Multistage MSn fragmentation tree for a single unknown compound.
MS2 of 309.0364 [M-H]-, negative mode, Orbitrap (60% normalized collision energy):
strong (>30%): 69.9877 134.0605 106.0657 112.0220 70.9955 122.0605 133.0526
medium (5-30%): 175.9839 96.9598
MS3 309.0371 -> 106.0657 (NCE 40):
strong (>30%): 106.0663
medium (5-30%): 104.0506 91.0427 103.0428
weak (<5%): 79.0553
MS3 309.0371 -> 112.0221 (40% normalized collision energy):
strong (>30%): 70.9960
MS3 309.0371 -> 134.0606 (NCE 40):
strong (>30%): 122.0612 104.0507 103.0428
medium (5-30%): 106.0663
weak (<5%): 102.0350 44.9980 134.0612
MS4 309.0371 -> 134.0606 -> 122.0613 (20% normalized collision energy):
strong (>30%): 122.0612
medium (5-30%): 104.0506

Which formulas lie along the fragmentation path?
C13H13N2O3S2- -(C6H5NO3S2)-> C7H8N-
C13H13N2O3S2- -(C8H7NO3S)-> C5H6NS-
C13H13N2O3S2- -(C5H5NO2S2)-> C8H8NO- -(C)-> C7H8NO-
Formula	C13H14N2O3S2
Smiles	Cc1nc(C)c(S(=O)(=O)Nc2ccc3c(c2)COC3)s1
